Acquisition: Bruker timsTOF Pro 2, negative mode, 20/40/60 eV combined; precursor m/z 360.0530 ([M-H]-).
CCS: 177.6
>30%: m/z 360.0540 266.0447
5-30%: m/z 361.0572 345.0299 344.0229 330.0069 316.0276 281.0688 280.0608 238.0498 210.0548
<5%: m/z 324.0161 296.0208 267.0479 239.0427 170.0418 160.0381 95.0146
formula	C15H14F3NO4S
smiles	COc1ccc(S(=O)(=O)Nc2ccc(C(F)(F)F)cc2)cc1OC
